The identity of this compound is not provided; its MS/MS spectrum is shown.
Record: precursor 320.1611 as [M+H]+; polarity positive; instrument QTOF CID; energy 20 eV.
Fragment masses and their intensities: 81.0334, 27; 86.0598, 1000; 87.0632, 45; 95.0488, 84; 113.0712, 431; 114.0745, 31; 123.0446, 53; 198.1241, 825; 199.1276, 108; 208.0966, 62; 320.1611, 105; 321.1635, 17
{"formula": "C16H21N3O4", "smiles": "CC(C)c1nnc(C2COCCN2C(=O)CCc2ccoc2)o1"}
